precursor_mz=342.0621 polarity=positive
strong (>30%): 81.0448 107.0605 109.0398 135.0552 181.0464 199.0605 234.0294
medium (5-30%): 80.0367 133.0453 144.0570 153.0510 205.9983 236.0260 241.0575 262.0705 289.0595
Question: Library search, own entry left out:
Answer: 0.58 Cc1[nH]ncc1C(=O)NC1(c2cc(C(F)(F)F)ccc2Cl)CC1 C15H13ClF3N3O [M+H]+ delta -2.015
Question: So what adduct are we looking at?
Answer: [M+H]+
Question: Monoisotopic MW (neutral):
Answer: 341.0543
Question: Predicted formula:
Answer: C15H11ClF3N3O
Question: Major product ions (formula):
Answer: 234.0294 C10H8ClF3N+; 109.0398 C5H5N2O+; 81.0448 C4H5N2+
Question: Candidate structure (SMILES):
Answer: c1nnccc1C(=O)NC1(c2cc(C(F)(F)F)ccc2Cl)CC1
Question: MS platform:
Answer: Bruker timsTOF Pro 2
Question: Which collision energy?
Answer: 40 eV
Question: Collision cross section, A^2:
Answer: 180.5
